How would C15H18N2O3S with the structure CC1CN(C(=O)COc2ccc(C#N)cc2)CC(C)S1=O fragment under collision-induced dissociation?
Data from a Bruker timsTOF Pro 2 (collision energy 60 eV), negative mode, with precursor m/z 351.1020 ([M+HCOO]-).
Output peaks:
102.034 | 0.36 "C7H4N-"; 102.043 | 0.09; 107.051 | 0.16 "C7H7O-"; 118.030 | 1.00 "C7H4NO-"; 128.047 | 0.25; 131.038 | 0.10 "C8H5NO-"; 142.987 | 0.05; 144.046 | 0.09 "C9H6NO-"
CCS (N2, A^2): 193.7
